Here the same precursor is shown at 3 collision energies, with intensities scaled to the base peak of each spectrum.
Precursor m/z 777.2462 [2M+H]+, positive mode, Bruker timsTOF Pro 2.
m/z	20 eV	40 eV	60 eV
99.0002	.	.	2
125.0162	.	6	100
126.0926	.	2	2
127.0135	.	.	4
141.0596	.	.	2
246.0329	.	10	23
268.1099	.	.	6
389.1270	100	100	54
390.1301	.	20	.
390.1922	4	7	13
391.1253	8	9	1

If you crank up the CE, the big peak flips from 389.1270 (C20H22ClN2O4+) to 125.0162 (C7H6Cl+).
1. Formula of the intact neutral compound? C20H21ClN2O4
2. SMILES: c1(Cn2cc(C(=O)N3CC(C(=O)O)CCC3C)ccc2=O)ccccc1Cl
